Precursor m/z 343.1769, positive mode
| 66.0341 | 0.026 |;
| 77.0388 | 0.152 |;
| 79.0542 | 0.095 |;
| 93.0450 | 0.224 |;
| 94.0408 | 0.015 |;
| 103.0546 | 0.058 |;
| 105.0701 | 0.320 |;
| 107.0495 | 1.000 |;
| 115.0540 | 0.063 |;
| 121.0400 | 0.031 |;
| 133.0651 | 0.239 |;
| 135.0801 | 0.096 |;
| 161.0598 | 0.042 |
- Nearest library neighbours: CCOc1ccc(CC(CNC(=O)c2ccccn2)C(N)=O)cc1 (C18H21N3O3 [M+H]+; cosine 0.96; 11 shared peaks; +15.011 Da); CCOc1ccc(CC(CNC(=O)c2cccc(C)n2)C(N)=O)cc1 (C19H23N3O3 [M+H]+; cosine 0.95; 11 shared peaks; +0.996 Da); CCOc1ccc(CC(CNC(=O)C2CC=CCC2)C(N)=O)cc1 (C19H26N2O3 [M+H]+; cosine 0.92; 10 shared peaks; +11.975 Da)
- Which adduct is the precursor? [M+H]+
- Formulas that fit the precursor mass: C18H22N4O3 (+1.3 ppm), C12H28Cl2N6O (-1.6 ppm), C16H19FN8 (-6.0 ppm); 49 CHNOPSFCl formulas within 10 ppm
- Empirical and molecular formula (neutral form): C18H22N4O3
- Assign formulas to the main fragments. 135.0801 C9H11O+, 133.0651 C9H9O+, 115.0540 C9H7+, 107.0495 C7H7O+, 105.0701 C8H9+, 93.0450 C5H5N2+, 79.0542 C6H7+, 77.0388 C6H5+
- Report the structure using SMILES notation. CCOc1ccc(CC(CNC(=O)c2cnc(C)cn2)C(N)=O)cc1
- Substance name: 2-[(4-ethoxyphenyl)methyl]-3-[(5-methylpyrazin-2-yl)formamido]propanamide
- MS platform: Bruker timsTOF Pro 2
- Energy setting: 60 eV
- Collision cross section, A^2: 186.4
